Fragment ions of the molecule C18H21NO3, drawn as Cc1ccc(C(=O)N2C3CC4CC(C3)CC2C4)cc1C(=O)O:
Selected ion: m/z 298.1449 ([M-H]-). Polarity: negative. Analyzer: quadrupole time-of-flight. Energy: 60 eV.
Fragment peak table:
(254.155,100), (89.041,6), (117.034,5), (133.052,3), (91.056,2)
